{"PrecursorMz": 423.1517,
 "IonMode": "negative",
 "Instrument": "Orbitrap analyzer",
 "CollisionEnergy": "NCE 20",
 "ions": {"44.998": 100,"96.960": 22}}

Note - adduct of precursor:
[M+HCOO]-
Q: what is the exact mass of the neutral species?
378.1537
Which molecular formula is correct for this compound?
C15H24F2N4O3S
Annotate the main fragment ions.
96.960 HO4S-
Proposed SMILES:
CS(=O)(=O)N(CCC1CCCC1(F)F)Cc1nnc2n1CCOCC2
